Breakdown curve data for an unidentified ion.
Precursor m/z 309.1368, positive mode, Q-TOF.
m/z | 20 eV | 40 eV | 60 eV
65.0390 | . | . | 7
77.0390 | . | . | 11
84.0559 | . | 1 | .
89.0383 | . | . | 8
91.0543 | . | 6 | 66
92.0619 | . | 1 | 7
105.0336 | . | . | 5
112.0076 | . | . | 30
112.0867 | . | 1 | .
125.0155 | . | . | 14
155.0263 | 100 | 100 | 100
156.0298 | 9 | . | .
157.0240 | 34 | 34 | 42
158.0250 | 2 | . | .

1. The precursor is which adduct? [M+H]+
2. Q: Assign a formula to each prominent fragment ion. 155.0263 C8H8ClO+, 77.0390 C6H5+
3. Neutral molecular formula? C16H21ClN2O2
4. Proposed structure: COc1ccc(CNCC2CC(=O)N(C3CC3)C2)c(Cl)c1
